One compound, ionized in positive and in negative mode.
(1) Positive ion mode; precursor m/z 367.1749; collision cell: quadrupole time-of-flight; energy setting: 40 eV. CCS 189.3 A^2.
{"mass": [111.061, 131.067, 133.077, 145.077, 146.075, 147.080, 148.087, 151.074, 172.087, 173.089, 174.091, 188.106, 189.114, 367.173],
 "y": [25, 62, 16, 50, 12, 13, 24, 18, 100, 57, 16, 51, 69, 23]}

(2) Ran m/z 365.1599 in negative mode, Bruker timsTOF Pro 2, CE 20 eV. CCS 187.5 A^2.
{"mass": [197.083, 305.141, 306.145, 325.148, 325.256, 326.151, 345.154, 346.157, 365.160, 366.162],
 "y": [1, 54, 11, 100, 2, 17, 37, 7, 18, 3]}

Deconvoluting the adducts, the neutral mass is 366.1676 from 367.1749 as [M+H]+; 366.1672 from 365.1599 as [M-H]-.
Q: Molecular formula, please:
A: C18H21F3N4O
Q: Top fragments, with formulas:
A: from the [M+H]+ precursor, 189.114 C10H13N4+, 188.106 C12H14NO+, 172.087 C10H10N3+, 145.077 C9H9N2+, 131.067 C7H9F2+
Q: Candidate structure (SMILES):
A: FC(F)(F)C1CCCCC1C(=O)Nc1cccc(Nc2cnn(C)c2)c1
